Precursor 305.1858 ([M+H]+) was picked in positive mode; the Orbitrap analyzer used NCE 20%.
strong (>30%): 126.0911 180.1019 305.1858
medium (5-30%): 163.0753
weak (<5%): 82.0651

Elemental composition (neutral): C17H24N2O3. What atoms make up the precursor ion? C17H25N2O3+. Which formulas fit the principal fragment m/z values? 180.1019 C10H14NO2+; 163.0753 C10H11O2+; 126.0911 C7H12NO+. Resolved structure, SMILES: O=C(CCC1CCNC1)NCCc1ccc2c(c1)OCCO2.
